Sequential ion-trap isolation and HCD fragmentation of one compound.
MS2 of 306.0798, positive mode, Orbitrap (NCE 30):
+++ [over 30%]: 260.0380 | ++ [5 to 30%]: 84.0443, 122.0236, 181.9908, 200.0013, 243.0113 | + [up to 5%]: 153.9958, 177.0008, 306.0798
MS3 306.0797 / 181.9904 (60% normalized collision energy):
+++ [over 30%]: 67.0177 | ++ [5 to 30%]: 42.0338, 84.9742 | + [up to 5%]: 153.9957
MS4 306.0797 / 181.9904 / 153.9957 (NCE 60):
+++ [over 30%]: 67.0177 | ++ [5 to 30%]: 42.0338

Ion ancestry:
C15H16NO4S+, minus C8H12O gives C7H4NO3S+, minus CO gives C6H4NO2S+
- Precursor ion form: [M+H]+
- What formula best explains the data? C15H15NO4S
- Putative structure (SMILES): CCOC(=O)c1c(C)[nH]c(=O)c(Sc2ccccc2)c1O
